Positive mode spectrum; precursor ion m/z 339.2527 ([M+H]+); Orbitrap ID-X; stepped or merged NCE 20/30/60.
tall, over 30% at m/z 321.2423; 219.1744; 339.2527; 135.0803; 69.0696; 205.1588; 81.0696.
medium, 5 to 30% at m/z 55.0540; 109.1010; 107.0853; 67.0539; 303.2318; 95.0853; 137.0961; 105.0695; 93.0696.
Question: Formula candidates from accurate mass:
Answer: C20H34O4 (-0.8 ppm), C11H28F2N10 (-3.6 ppm), C13H31FN6O3 (+3.7 ppm); 10 CHNOPSFCl formulas within 5 ppm
Question: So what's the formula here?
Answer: C20H34O4
Question: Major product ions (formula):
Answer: 321.2423 C20H33O3+, 219.1744 C15H23O+, 135.0803 C9H11O+
Question: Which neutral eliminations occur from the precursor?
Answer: H2O (water) to 321.2423
Question: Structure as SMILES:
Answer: CC1=CC(=O)C2C(C)(C)CCCC2(C)C1CCC(C)(O)C(O)CO
